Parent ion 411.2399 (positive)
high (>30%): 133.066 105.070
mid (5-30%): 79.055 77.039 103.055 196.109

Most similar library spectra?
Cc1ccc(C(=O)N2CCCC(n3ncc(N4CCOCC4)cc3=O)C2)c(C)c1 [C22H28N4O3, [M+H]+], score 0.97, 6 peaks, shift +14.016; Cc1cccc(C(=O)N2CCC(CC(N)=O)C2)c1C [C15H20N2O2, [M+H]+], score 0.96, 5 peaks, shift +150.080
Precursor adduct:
[M+H]+
Which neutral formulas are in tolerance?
C15H32ClFN8O2 (+1.3 ppm), C23H30N4O3 (+2.0 ppm), C13H28F2N10O3 (+3.0 ppm), C19H26N10O (+8.6 ppm); 66 CHNOPSFCl formulas within 10 ppm
Identify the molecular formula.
C23H30N4O3
Resolved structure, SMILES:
Cc1cccc(C(=O)N2CCCC(n3ncc(N4CCC(O)CC4)cc3=O)C2)c1C
Instrument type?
Bruker timsTOF Pro 2
Collision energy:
60 eV
CCS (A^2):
205.9
